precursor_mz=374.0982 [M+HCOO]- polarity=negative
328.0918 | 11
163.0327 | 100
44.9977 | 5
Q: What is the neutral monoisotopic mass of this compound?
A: 329.0998
Q: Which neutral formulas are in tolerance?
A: C11H24ClN3O2S2 (+0.5 ppm), C17H16FN3OS (+0.6 ppm), C14H17F2N3O2S (-2.9 ppm), C14H14F3N3O3 (+3.9 ppm), C20H15N3S (+4.0 ppm); 29 CHNOPSFCl formulas within 5 ppm
Q: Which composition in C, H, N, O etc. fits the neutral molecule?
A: C17H16FN3OS
Q: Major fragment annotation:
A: 328.0918 C17H15FN3OS-, 163.0327 C8H7N2S-
Q: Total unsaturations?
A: 11
Q: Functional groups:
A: amide, nitrile, thioether, benzene ring, pyridine, aryl fluoride
Q: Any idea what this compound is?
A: 3-[(3-cyano-4,6-dimethyl-2-pyridinyl)sulfanyl]-N-(4-fluorophenyl)propanamide
Q: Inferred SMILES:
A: c1cc(F)ccc1NC(=O)CCSc1nc(C)cc(C)c1C#N
Q: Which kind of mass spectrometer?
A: Orbitrap ID-X
Q: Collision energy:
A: NCE 15%
